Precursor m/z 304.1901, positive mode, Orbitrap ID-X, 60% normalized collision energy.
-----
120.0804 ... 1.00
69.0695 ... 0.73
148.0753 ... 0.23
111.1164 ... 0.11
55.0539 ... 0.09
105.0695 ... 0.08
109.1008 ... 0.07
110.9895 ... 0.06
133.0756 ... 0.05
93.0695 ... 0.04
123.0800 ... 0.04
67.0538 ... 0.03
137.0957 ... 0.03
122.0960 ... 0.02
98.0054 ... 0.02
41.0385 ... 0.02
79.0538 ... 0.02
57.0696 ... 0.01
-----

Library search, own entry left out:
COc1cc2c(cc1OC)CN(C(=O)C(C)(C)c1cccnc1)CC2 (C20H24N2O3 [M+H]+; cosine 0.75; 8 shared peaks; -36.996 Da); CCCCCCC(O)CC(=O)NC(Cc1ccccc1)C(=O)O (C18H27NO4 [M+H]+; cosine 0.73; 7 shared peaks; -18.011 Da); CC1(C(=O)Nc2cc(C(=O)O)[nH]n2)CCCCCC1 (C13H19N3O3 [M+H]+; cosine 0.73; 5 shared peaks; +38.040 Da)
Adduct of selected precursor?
[M+H]+
Molecular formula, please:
C18H25NO3
List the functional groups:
carboxylic acid, amide, benzene ring
What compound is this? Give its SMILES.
Cc1ccc(NC(=O)C2CCC(C)(C(=O)O)C2(C)C)cc1C
